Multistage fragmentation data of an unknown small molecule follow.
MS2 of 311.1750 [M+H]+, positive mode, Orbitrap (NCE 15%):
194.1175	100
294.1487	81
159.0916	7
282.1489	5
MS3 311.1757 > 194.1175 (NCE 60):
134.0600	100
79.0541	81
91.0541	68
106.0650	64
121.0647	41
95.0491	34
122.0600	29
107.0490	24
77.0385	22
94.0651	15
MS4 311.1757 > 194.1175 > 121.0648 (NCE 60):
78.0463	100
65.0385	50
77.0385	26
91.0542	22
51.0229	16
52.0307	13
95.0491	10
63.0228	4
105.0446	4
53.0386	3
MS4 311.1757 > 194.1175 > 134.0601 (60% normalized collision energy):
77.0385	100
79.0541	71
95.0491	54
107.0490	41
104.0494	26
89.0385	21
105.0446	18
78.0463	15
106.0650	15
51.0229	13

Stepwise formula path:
C19H23N2O2+ -(C8H7N)-> C11H16NO2+ -(C3H7NO)-> C8H9O+
C19H23N2O2+ -(C8H7N)-> C11H16NO2+ -(C3H8O)-> C8H8NO+
{"formula": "C19H22N2O2", "smiles": "CCOc1ccc(C(CN)c2c[nH]c3ccccc23)cc1OC"}
